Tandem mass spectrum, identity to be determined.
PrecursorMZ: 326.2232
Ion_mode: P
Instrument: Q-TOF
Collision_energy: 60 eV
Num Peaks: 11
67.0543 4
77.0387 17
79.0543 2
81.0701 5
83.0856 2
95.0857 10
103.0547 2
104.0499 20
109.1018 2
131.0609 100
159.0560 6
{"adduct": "[M+H]+", "neutral_mass": "325.2154", "precursor_ion": "C20H28N3O+", "fragments": "159.0560 C9H7N2O+, 131.0609 C8H7N2+, 104.0499 C7H6N+, 95.0857 C7H11+, 81.0701 C6H9+, 77.0387 C6H5+, 67.0543 C5H7+", "diagnostic_ions": "77.0387 = phenyl", "formula": "C20H27N3O", "rdbe": "9", "groups": "amide; benzene ring; pyrrolidine; pyrazole", "smiles": "O=C(Cc1n[nH]c2ccccc12)N1CCCC1CC1CCCCC1"}
